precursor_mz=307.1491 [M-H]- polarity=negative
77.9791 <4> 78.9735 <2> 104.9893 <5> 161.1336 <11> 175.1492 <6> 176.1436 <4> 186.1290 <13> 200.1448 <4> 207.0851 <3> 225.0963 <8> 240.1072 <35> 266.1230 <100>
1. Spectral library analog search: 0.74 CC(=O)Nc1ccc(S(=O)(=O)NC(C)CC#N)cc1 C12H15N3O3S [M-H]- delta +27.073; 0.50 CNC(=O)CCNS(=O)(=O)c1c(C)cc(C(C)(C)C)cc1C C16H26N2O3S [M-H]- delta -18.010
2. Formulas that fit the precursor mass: C16H24N2O2S (+1.7 ppm), C8H21ClN10O (-8.0 ppm), C16H21FN2O3 (+8.9 ppm); 27 CHNOPSFCl formulas within 10 ppm
3. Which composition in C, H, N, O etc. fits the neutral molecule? C16H24N2O2S
4. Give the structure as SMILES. Cc1cc(C(C)(C)C)cc(C)c1S(=O)(=O)NC(C)CC#N
5. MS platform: Bruker timsTOF Pro 2
6. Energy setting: 40 eV
